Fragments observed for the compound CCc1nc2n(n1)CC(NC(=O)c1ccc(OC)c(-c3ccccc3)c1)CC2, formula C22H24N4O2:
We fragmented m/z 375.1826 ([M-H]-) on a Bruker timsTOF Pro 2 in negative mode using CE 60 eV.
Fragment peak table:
107.050 <4> C7H7O-, 109.064 <6> C7H9O-, 110.072 <8> C5H8N3-
122.072 <10> C6H8N3-, 124.088 <5> C6H10N3-, 148.088 <2> C8H10N3-
167.050 <16> C12H7O-, 168.058 <100>, 182.073 <9>
194.063 <8> C13H8NO-, 208.077 <3> C14H10NO-, 235.063 <2>
236.074 <8>, 250.087 <6> C16H12NO2-
